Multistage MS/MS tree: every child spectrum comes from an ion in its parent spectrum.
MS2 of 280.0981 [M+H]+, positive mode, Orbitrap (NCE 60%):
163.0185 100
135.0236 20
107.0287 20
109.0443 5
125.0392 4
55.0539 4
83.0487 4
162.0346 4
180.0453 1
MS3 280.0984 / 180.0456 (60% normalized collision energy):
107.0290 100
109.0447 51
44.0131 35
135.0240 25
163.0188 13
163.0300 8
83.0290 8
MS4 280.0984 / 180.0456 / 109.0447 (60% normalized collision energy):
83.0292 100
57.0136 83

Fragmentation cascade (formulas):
C14H15FNO4+, minus C5H8O2 gives C9H7FNO2+, minus C2HNO2 gives C7H6F+
Formula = C14H14FNO4
Smiles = O=C(NC1(CO)CCOC1)c1cc(F)cc2ccoc12
